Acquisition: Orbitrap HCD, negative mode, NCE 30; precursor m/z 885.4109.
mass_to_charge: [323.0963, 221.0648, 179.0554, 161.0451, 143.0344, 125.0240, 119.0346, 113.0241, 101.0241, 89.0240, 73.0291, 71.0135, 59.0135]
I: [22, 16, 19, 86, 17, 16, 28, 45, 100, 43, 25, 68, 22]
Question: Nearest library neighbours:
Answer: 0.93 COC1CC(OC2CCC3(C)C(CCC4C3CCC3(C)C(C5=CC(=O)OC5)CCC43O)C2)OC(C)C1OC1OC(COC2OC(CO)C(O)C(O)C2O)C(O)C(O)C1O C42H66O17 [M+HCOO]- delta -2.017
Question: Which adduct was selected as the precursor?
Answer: [M+HCOO]-
Question: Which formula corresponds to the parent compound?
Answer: C42H64O17
Question: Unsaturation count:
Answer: 11
Question: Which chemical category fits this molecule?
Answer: Carbohydrates and carbohydrate conjugates
Question: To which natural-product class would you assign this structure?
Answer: Terpenoids > Steroids > Cardenolides
Question: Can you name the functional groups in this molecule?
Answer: lactone, ketone, alcohol, methoxy, glycoside
Question: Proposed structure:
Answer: COC1CC(OC2CCC3(C)C(CCC45CCC(C6=CC(=O)OC6)C(C)(CCC43)C5=O)C2)OC(C)C1OC1OC(COC2OC(CO)C(O)C(O)C2O)C(O)C(O)C1O
Question: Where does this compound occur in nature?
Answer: Nerium oleander
